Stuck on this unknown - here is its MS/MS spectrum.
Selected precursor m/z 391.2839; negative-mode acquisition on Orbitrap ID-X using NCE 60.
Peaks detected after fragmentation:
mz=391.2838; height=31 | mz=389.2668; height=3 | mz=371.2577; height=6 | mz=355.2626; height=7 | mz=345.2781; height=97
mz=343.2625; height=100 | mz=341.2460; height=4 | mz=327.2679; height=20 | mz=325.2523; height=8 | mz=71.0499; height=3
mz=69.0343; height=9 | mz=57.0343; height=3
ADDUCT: [M-H]-
FORMULA: C24H40O4
SMILES: C(CC(C)C1CCC2C3CCC4CC(O)CCC4(C)C3CC(O)C12C)C(=O)O
NAME: Deoxycholic acid
MAIN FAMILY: Hominidae
